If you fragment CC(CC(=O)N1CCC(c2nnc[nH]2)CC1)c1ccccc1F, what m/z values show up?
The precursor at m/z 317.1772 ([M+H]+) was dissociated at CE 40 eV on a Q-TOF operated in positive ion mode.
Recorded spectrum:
153.1139 [999] (C7H13N4+)
151.0983 [312] (C7H11N4+)
136.0874 [102] (C7H10N3+)
124.0875 [25]
123.0608 [482] (C8H8F+)
110.0717 [52] (C5H8N3+)
109.0454 [70] (C7H6F+)
103.0548 [100]
82.0658 [23] (C5H8N+)
Ion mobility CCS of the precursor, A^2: 173.8
